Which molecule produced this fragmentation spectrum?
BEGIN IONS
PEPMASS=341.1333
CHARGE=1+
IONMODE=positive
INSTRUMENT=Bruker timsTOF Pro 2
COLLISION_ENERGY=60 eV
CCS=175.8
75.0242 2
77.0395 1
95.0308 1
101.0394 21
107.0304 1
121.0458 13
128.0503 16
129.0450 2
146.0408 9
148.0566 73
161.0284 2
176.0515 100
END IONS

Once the [M+H]+ adduct is accounted for, M = 341.1333 - 1.0073 = 340.1260 Da.
At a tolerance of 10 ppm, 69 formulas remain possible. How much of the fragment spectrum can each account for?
C14H15F3N6O +0.2 ppm, 100%
C16H21FN2O3S +1.0 ppm, 100%
C16H19ClF2N4 -1.8 ppm, 100%
C11H16N8O5 +4.9 ppm, 100%
Spectrum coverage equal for C16H21FN2O3S and C11H16N8O5. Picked C16H21FN2O3S, +1.0 ppm, RDBE 7.
Product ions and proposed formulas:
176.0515 C10H7FNO+, loss of C6H15NO2S
148.0566 C9H7FN+, loss of C7H15NO3S
146.0408 C9H5FN+, loss of C7H17NO3S
For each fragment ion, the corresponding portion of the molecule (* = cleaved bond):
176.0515 *C(=O)c1cn(C)c2ccc(F)cc12
148.0566 *c1cn(C)c2ccc(F)cc12
146.0408 *c1cn(C)c2ccc(F)cc12
The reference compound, CCS(=O)(=O)CC(C)N(C)C(=O)c1cn(C)c2ccc(F)cc12, has the formula C16H21FN2O3S.
